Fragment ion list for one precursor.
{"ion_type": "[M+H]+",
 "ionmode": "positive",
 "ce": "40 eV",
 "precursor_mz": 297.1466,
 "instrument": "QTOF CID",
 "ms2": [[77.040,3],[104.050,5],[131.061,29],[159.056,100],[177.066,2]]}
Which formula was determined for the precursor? C15H17N6O+. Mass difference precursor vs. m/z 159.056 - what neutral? C6H10N4. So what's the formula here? C15H16N6O. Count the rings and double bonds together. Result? 11. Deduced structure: Cc1ccn2cc(C(=O)N3CCn4c(C)nnc4C3)nc2c1.
